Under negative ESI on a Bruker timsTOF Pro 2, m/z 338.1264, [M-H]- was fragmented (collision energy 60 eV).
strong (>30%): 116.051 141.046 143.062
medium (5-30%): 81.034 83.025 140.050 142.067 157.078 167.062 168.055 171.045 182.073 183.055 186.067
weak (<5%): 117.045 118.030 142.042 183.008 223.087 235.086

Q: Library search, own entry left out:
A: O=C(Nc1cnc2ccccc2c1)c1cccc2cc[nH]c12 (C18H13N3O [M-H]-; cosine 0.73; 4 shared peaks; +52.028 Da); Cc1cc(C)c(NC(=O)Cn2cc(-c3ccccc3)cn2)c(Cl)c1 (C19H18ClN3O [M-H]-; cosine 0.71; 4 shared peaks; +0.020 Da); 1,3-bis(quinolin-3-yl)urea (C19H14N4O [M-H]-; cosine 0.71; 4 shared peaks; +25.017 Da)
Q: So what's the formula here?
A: C17H17N5O3
Q: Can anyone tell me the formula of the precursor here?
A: C17H16N5O3-
Q: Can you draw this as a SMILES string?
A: c1(C(N)=O)cn(-c2ccc(C(C)NC(=O)c3ccoc3C)cc2)nn1
